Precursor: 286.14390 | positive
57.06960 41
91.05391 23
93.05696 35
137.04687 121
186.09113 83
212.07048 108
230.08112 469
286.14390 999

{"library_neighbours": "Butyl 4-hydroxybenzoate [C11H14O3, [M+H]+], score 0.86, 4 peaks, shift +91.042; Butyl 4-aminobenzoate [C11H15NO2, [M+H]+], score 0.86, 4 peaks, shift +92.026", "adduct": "[M+H]+", "neutral_mass": "285.1365", "formula": "C17H19NO3", "fragments": "230.08112 C13H12NO3+, 212.07048 C13H10NO2+, 186.09113 C12H12NO+, 137.04687 C7H7NO2+, 93.05696 C6H7N+, 57.06960 C4H9+", "diagnostic_ions": "57.06960 = butyl cation", "smiles": "CCCCNc1cc(C(=O)O)ccc1Oc1ccccc1", "instrument": "Orbitrap ID-X", "collision_energy": "20% (normalized)"}
